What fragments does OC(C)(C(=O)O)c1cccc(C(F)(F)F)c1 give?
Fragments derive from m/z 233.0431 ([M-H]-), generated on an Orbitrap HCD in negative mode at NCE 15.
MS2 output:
| MZ | abundance | Ion |
| ---: | ---: | ---: |
| 169.046 | 59 | C9H7F2O- |
| 187.037 | 5 | C9H6F3O- |
| 189.053 | 100 | C9H8F3O- |
| 233.042 | 30 | C10H8F3O3- |
